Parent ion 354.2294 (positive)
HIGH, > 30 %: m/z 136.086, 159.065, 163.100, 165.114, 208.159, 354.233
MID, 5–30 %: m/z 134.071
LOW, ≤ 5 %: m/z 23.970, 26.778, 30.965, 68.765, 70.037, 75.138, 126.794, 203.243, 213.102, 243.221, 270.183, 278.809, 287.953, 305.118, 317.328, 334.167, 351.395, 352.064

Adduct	[M+H]+
Formula	C20H27N5O
Groups	amide; tertiary amine; benzene ring; pyrrolidine
Smiles	Cc1nnc(C2CN(C)CC23CN(C(=O)CCc2ccccc2C)C3)[nH]1
Instrument	Bruker timsTOF Pro 2
Collision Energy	20/40/60 eV combined
Ccs	255.9
